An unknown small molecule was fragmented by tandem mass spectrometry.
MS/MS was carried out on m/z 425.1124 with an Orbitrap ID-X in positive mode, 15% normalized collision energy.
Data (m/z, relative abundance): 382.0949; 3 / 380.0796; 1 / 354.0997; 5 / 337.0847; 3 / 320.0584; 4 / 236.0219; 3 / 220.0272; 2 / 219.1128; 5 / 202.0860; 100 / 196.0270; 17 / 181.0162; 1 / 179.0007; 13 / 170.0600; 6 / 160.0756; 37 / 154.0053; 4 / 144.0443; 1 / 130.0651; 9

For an [M+H]+ ion, the uncharged species has mass 425.1124 - 1.0073 = 424.1051 Da.
Considering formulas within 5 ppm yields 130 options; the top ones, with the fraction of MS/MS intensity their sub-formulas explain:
C20H17ClN6O3 +0.1 ppm, 100%
C17H20N4O7S -0.3 ppm, 100%
C19H17N6O4P +0.6 ppm, 100%
C15H14F2N8O5 -0.9 ppm, 100%
The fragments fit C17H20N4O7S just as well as C20H17ClN6O3, but the true formula is C20H17ClN6O3 (+0.1 ppm, RDBE 15).
Formulas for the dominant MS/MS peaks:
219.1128 C12H15N2O2+, loss of C8H3ClN4O
202.0860 C12H12NO2+, loss of C8H6ClN5O
170.0600 C11H8NO+, loss of C9H10ClN5O2
160.0756 C10H10NO+, loss of C10H8ClN5O2
154.0053 C7H5ClNO+, loss of C13H13N5O2
130.0651 C9H8N+, loss of C11H10ClN5O3; indolylmethyl (quinolinium)
Record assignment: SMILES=COC(=O)C(Cc1c[nH]c2ccccc12)NC(=O)c1ccc(Cl)cc1-n1cnnn1; formula=C20H17ClN6O3
